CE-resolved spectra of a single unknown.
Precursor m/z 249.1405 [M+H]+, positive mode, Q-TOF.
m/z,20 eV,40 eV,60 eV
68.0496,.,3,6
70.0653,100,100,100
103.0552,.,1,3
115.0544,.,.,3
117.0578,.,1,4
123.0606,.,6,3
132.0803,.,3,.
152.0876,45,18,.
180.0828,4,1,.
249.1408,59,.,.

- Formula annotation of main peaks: 152.0876 C9H11FN+, 70.0653 C4H8N+
- Give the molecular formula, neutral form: C14H17FN2O
- Tentative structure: O=C(C1CCCN1)N1CCc2cc(F)ccc2C1
